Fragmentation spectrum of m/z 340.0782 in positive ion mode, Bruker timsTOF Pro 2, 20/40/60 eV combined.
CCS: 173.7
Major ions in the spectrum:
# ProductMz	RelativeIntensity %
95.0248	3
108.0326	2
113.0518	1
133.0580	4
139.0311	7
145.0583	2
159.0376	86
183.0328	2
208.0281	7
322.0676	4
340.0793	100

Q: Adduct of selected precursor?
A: [M+H]+
Q: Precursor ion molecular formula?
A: C14H13ClF2N5O+
Q: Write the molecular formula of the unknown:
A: C14H12ClF2N5O
Q: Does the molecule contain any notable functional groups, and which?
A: amide, benzene ring, imidazole, pyrazole, aryl chloride
Q: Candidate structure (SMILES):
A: Cn1c(NC(=O)c2ccn(CC(F)F)n2)nc2cccc(Cl)c21
